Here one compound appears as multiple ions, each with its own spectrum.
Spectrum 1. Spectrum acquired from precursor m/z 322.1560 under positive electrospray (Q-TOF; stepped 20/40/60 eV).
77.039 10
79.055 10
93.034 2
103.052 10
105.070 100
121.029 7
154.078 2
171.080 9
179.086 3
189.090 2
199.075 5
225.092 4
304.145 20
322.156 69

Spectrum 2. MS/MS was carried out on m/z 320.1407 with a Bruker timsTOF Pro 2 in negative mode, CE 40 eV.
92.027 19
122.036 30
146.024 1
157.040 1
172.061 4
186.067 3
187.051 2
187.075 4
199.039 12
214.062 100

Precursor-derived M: 321.1487 from 322.1560 as [M+H]+, 321.1480 from 320.1407 as [M-H]-.
Give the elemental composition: C19H19N3O2. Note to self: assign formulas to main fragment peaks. from the [M+H]+ precursor, 304.145 C19H18N3O+, 121.029 C7H5O2+, 105.070 C8H9+, 79.055 C6H7+, 77.039 C6H5+. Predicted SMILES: Cc1cccc(COc2cccc(C(=O)Nc3cc(C)n[nH]3)c2)c1.
